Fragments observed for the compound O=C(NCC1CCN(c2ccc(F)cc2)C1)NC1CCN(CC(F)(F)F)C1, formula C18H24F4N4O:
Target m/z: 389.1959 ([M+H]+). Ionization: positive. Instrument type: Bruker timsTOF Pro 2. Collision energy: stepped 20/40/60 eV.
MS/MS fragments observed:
{"mz_array": [110.022,122.041,124.057,150.073,152.069,169.096,176.088,178.104,195.075,195.130,221.109,389.196], "intensity_array": [6,4,6,4,20,15,30,15,6,3,100,32]}
Collision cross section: 184.6
